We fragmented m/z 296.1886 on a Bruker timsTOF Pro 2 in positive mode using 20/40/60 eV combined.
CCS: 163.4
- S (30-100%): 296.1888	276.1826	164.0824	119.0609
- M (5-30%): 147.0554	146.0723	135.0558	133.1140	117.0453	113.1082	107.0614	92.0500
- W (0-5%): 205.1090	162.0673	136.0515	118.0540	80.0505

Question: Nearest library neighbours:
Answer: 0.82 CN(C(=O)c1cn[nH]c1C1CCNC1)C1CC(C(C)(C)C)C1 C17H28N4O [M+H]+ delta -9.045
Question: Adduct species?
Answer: [M+H]+
Question: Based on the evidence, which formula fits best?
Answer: C14H22FN5O
Question: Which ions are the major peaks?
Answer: 276.1826 C14H22N5O+; 164.0824 C8H10N3O+; 119.0609 C7H7N2+
Question: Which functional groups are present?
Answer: amide; secondary amine; pyrrolidine; pyrazole
Question: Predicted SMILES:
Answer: CC1(F)CNCCN(C(=O)c2cn[nH]c2C2CCNC2)C1
